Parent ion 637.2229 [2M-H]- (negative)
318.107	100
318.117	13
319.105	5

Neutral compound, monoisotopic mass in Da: 319.1144
Suggest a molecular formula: C13H16F3N3O3
Any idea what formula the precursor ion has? C26H31F6N6O6-
Fragment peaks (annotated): 318.107 C13H15F3N3O3-
Which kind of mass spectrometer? Bruker timsTOF Pro 2
CE: 20 eV
CCS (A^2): 234.5
